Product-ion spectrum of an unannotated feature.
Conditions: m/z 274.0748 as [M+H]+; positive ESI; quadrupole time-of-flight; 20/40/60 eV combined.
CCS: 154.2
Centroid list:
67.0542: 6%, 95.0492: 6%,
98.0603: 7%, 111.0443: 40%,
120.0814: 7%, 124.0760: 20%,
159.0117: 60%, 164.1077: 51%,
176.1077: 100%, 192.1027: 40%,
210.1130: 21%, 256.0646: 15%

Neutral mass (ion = [M+H]+): 274.0748 - 1.0073 = 273.0675 Da.
Within 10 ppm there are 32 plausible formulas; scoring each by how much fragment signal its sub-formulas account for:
C11H15NO5S +1.6 ppm, 100%
C11H13ClFN3O2 -1.9 ppm, 94%
C12H17ClNO2P -3.7 ppm, 78%
Fragment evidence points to C11H15NO5S; deviation +1.6 ppm, 5 rings plus double bonds.
So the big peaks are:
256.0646 C11H14NO4S+, loss of water (H2O)
159.0117 C6H7O3S+, loss of C5H9NO2
98.0603 C5H8NO+, loss of C6H8O4S
95.0492 C6H7O+, loss of C5H9NO4S
67.0542 C5H7+, loss of C6H9NO5S
Here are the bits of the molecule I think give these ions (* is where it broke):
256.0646 *C(=O)C1CCN(S(=O)(=O)c2cc(C)oc2C)C1
159.0117 *S(=O)(=O)c1cc(C)oc1C
98.0603 *C(=O)C1CCN(*)C1
95.0492 *c1cc(C)oc1C
Solution: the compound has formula C11H15NO5S and SMILES N1(S(=O)(=O)c2cc(C)oc2C)CCC(C(=O)O)C1.
